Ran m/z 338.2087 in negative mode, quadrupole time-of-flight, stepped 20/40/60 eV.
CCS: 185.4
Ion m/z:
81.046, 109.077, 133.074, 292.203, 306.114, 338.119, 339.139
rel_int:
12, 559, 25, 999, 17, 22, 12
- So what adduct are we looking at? [M+HCOO]-
- Chemical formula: C16H27N3O2
- Assign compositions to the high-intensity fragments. 292.203 C16H26N3O2-; 109.077 C6H9N2-
- List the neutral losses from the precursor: CH2O2 (formic acid from the adduct) to 292.203
- Key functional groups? amide; methoxy; imidazole
- Structure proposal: COCC1(NC(=O)CCn2ccnc2C(C)C)CCCC1
